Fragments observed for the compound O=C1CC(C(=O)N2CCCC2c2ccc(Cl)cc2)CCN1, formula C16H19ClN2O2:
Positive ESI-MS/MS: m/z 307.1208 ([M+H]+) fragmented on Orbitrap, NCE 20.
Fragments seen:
98.0600 3
126.0549 76
143.0815 5
155.0813 2
165.0467 49
182.0732 33
290.0946 38
307.1209 100
